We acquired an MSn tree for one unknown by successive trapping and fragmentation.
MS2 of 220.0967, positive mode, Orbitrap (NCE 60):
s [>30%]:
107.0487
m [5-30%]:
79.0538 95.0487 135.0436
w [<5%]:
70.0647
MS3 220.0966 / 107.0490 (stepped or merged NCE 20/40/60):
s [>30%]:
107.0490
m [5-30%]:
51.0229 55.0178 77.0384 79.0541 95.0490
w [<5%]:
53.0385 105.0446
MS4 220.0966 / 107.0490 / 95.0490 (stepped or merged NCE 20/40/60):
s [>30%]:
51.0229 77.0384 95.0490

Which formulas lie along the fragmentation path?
C12H14NO3+, minus C5H7NO2 gives C7H7O+, minus C gives C6H7O+
{"adduct": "[M+H]+", "formula": "C12H13NO3", "name": "4-[(2-oxopyrrolidin-1-yl)methyl]benzoic Acid", "smiles": "O=C(O)c1ccc(CN2CCCC2=O)cc1"}
